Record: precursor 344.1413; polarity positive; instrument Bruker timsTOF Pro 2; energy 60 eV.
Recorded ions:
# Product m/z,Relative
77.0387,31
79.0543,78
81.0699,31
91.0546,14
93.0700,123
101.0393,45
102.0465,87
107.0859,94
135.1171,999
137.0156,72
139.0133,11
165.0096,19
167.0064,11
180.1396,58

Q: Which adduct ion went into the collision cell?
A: [M+H-NH3]+
Q: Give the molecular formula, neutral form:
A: C20H25ClN2O2
Q: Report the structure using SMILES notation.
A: C1C2CC3CC1CC(C(=O)NC(CC(N)=O)c1cccc(Cl)c1)(C2)C3
